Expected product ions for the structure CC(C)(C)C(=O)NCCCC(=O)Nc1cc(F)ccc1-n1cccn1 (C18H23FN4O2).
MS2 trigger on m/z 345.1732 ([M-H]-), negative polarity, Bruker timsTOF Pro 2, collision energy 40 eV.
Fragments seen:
149.052|999;176.063|428 [C9H7FN3-];140.108|163 [C8H14NO-];148.044|39;168.103|34 [C9H14NO2-];113.097|23 [C7H13O-]
CCS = 183.9
